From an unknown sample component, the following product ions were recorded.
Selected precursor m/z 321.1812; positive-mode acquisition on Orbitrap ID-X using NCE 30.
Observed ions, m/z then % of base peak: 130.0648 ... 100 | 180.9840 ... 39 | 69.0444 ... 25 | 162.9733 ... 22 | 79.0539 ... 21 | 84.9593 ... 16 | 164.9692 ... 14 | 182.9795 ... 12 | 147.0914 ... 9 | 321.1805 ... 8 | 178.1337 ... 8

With [M+H-H2O]+ as the ion type, we get M = 321.1812 + 17.0033 = 338.1845.
Of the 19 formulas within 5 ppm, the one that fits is C18H22N6O (-3.0 ppm, RDBE 11).
Which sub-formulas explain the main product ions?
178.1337 C10H16N3+, loss of C8H5N3
147.0914 C9H11N2+, loss of C9H10N4
130.0648 C9H8N+, loss of C9H13N5
79.0539 C6H7+, loss of C12H14N6
69.0444 C3H5N2+, loss of C15H16N4
Fragment-to-structure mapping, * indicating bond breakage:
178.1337 *CNC1CC(Cn2cccn2)CC1*
147.0914 *C1CC(Cn2cccn2)CC1*
79.0539 *c1ccc(*)cc1
69.0444 *n1cccn1
Output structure OC1CC(Cn2cccn2)CC1NCc1ccc(-n2ccnn2)cc1, formula C18H22N6O.
